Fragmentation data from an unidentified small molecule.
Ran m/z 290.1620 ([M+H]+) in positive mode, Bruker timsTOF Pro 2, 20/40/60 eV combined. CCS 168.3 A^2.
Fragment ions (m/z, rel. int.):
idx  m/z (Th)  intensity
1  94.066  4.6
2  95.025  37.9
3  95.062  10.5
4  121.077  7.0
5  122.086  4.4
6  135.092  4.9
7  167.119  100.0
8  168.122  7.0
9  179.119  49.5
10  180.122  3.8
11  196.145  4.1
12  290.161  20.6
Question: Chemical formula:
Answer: C14H19N5O2
Question: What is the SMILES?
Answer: O1CCCC(CNC(=O)c2cn[nH]c2)C1c1ccnn1C
Question: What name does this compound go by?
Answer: N-{[(2R,3S)-2-(1-methyl-1H-pyrazol-5-yl)oxan-3-yl]methyl}-1H-pyrazole-4-carboxamide
